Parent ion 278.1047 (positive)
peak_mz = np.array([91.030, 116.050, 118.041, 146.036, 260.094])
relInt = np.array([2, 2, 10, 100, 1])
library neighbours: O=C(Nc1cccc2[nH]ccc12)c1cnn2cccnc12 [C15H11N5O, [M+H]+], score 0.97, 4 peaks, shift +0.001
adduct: [M+H]+
candidate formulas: C8H17F2NO7 (+0.4 ppm), C11H19NO5S (-3.5 ppm), C15H11N5O (+3.8 ppm), C7H12F5N5O (+4.4 ppm); 26 CHNOPSFCl formulas within 10 ppm
formula: C15H11N5O
fragments: 146.036 C7H4N3O+; 118.041 C6H4N3+
smiles: c1cnc2c(C(=O)Nc3ccc4[nH]ccc4c3)cnn2c1
instrument: Bruker timsTOF Pro 2
collision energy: 40 eV
ccs: 162.8
